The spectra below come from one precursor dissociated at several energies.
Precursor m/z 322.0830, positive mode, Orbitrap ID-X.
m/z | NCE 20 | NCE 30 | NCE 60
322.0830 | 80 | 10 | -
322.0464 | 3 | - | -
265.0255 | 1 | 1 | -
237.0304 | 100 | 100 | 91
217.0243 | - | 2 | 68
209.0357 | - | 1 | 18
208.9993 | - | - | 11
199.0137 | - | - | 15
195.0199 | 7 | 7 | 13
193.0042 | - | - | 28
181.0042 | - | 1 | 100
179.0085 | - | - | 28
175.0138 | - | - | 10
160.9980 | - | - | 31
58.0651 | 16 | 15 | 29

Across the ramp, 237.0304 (C8H8F3N2OS+) is the base peak at the low end and 181.0042 (C5H4F3N2S+) at the high end.
{"adduct": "[M+H]+", "formula": "C12H14F3N3O2S", "smiles": "n1c(C(F)(F)F)csc1N1CCOC(C(=O)NC2CC2)C1"}
